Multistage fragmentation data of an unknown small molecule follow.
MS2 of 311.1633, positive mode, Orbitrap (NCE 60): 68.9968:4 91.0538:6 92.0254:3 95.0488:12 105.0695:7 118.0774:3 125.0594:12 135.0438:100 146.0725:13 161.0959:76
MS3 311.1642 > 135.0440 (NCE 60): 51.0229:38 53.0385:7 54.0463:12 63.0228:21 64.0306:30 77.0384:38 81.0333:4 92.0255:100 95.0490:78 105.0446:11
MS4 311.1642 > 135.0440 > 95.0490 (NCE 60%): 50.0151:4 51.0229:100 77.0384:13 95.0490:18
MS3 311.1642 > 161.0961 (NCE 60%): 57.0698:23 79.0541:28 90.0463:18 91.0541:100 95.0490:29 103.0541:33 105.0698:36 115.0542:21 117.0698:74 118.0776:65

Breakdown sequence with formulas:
C20H23O3+ -(C12H16O)-> C8H7O2+ -(C2O)-> C6H7O+
C20H23O3+ -(C9H10O2)-> C11H13O+
ADDUCT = [M+H]+
FORMULA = C20H22O3
CLASS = Chalcones and dihydrochalcones
SMILES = COc1ccc(C(=O)CC(=O)c2ccc(C(C)(C)C)cc2)cc1
NAME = Avobenzone
